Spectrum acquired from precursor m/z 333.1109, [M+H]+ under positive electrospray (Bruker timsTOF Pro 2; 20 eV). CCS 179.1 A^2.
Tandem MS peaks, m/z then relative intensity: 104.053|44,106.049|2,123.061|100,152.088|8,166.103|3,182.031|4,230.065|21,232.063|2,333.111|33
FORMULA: C14H21FN2O2S2
GROUPS: secondary amine, sulfonamide, thioether, benzene ring, aryl fluoride
SMILES: Cc1ccc(F)cc1CNCCS(=O)(=O)N1CCSCC1
NAME: [(5-fluoro-2-methylphenyl)methyl][2-(thiomorpholine-4-sulfonyl)ethyl]amine
